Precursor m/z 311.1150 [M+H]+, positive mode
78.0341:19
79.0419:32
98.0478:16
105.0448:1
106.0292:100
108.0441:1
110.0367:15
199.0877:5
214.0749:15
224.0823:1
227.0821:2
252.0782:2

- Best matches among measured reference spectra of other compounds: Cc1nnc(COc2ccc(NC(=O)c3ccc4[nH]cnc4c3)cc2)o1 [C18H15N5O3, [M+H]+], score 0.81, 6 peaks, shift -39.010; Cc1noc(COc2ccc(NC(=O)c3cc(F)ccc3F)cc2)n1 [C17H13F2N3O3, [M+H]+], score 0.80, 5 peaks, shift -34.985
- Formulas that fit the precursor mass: C8H16ClFN8O2 (+2.7 ppm), C16H14N4O3 (+3.7 ppm), C15H18O7 (+8.0 ppm), C14H24Cl2O3 (-8.1 ppm), C21H14N2O (-9.3 ppm); 44 CHNOPSFCl formulas within 10 ppm
- Neutral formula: C16H14N4O3
- Precursor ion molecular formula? C16H15N4O3+
- Assign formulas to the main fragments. 106.0292 C6H4NO+, 79.0419 C5H5N+, 78.0341 C5H4N+
- Calculate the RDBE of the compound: 12
- Which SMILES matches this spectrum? Cc1nnc(COc2ccc(NC(=O)c3ccncc3)cc2)o1
- Which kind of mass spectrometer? Bruker timsTOF Pro 2
- Collision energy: 40 eV
